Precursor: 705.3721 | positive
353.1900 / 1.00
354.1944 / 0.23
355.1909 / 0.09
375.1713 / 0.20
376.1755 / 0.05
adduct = [2M+H]+
neutral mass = 352.1821
formula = C18H28N2O3S
instrument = Bruker timsTOF Pro 2
collision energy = 20 eV
ccs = 254.6
